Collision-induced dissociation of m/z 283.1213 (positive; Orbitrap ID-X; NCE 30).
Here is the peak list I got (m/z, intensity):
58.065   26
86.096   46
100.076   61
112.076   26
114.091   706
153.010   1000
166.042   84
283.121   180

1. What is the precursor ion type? [M+H]+
2. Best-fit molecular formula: C14H19ClN2O2
3. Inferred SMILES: Cc1ccc(C(=O)NCC2CN(C)CCO2)cc1Cl
4. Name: 3-chloro-4-methyl-N-[(4-methylmorpholin-2-yl)methyl]benzamide
